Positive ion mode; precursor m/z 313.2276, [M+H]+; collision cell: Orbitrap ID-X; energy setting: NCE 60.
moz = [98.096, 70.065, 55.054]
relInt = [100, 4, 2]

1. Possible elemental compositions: C12H30ClFN6 (-0.4 ppm), C20H28N2O (+0.5 ppm), C10H26F2N8O (+1.8 ppm), C17H29FN2O2 (-3.1 ppm), C18H33O2P (-4.8 ppm); 6 CHNOPSFCl formulas within 5 ppm
2. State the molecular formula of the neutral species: C20H28N2O
3. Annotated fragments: 98.096 C6H12N+; 70.065 C4H8N+
4. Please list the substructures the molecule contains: amide, tertiary amine, benzene ring, piperidine
5. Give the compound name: N-(1,2,3,5,6,7-hexahydro-s-indacen-4-yl)-3-(1-piperidinyl)propanamide
6. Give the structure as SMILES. O=C(CCN1CCCCC1)Nc1c2c(cc3c1CCC3)CCC2
